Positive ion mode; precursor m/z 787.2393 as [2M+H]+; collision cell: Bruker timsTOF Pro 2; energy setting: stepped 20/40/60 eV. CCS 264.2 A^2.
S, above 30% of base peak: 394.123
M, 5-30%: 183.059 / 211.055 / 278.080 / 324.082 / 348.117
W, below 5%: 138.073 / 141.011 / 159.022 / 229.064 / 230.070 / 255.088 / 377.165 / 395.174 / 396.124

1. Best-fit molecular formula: C18H20FN3O4S
2. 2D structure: s1cc(CC(=O)NC(Cc2ccc(F)cc2)C(=O)O)nc1NC(=O)C(C)C
3. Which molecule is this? 3-(4-fluorophenyl)-2-{2-[2-(2-methylpropanamido)-1,3-thiazol-4-yl]acetamido}propanoic acid
